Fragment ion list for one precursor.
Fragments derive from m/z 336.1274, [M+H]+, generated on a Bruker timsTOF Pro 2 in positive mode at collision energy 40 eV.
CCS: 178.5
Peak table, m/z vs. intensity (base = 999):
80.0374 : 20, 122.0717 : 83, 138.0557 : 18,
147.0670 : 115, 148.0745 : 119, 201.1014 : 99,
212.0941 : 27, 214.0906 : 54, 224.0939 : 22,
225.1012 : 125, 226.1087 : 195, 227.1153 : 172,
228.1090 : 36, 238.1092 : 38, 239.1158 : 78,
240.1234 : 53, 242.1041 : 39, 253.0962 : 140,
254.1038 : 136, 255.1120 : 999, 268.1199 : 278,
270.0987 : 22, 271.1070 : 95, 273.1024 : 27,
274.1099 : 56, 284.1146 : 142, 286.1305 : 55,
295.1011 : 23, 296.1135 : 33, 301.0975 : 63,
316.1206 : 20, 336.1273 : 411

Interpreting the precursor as [M+H]+ gives M = 336.1274 - 1.0073, i.e. 335.1201 Da.
60 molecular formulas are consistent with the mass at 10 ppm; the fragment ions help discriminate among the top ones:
C15H15F2N5O2 +2.2 ppm, 88%
C10H16ClF2N9 +4.8 ppm, 78%
C18H14FN5O +5.6 ppm, 76%
Formula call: C15H15F2N5O2 | +2.2 ppm | RDBE 10
What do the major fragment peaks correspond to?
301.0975 C14H12FN5O2+, loss of CH4F
286.1305 C14H16N5O2+, loss of CF2
284.1146 C14H14N5O2+, loss of CH2F2
274.1099 C13H13FN5O+, loss of C2H3FO
271.1070 C13H13N5O2+, loss of C2H3F2
254.1038 C13H12N5O+, loss of C2H4F2O
240.1234 C13H14N5+, loss of C2H2F2O2
226.1087 C12H12N5+, loss of C3H4F2O2
147.0670 C7H7N4+, loss of C8H9F2NO2
ID: COc1cc(Nc2nc(C)nc3c2cnn3C)ccc1OC(F)F  FORMULA: C15H15F2N5O2
